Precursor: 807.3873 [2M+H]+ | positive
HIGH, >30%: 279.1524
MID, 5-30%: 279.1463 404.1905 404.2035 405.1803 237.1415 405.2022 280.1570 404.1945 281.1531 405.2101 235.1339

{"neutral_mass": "403.1907", "formula": "C21H26FN3O4", "groups": "amide; lactam; methoxy; benzene ring; piperidine; aryl fluoride", "smiles": "COc1ccc(F)cc1C(=O)NC1CN(C(=O)CC2CCNC2=O)CC2(CC2)C1", "instrument": "Bruker timsTOF Pro 2", "collision_energy": "60 eV", "ccs": "261.2"}
